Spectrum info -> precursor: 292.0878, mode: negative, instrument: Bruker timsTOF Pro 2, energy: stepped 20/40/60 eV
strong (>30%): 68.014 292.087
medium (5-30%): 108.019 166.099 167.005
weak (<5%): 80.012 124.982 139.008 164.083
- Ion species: [M-H]-
- Candidate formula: C12H15N5O2S
- Suggested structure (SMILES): CC(C)N1CC(Nc2nnc(-c3ccon3)s2)CC1=O
